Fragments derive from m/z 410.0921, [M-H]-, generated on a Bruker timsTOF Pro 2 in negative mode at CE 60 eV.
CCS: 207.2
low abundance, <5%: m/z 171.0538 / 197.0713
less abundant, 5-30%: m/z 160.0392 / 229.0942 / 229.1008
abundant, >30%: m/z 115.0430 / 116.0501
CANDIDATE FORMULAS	C14H23ClF4NO4P (+1.1 ppm), C21H18ClN3O4 (+1.9 ppm), C9H21ClF3N9S2 (-2.0 ppm), C22H13N5O4 (+6.4 ppm); 200 CHNOPSFCl formulas within 10 ppm
FORMULA	C21H18ClN3O4
GROUPS	amide; benzene ring; morpholine; aryl chloride
SMILES	O=C(Nc1cccc(C(=O)N2CCOCC2)c1)c1cc(-c2cccc(Cl)c2)no1
NAME	3-(3-chlorophenyl)-N-[3-(morpholine-4-carbonyl)phenyl]-1,2-oxazole-5-carboxamide
